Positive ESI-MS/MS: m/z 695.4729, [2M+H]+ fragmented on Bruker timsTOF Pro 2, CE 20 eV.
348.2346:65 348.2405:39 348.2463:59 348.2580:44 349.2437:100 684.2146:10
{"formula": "C18H29N5O2", "fragments": "348.2405 C18H30N5O2+"}
